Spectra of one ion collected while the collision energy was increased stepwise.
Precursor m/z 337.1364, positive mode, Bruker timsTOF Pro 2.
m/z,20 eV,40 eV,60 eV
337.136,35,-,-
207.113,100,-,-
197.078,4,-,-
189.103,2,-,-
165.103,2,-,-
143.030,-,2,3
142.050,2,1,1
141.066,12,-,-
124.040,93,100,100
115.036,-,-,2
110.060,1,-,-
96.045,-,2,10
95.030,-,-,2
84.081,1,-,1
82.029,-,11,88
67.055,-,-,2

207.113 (C11H15N2O2+) rules the low-energy spectrum, and 124.040 (C6H6NO2+) rules the high-energy one.
Adduct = [M+H]+
Fragments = 207.113 C11H15N2O2+, 124.040 C6H6NO2+, 82.029 C4H4NO+
Formula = C17H18F2N2O3
Smiles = Cc1nc(C(=O)NC2CCCC2Oc2cc(F)cc(F)c2)c(C)o1
